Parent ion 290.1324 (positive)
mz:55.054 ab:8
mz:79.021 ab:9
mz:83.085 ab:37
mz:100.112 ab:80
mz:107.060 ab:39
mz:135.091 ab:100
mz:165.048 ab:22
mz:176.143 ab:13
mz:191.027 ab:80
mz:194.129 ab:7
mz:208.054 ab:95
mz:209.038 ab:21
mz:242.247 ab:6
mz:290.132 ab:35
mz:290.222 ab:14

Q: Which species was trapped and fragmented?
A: [M+H-H2O]+
Q: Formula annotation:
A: C15H21N3O2S
Q: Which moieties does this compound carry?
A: amide, alcohol, thiazole
Q: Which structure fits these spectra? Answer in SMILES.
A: Cc1nc(-c2c[nH]c(C(=O)NC(C)(C)C(C)(C)O)c2)cs1
Q: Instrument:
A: Orbitrap ID-X
Q: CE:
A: NCE 30
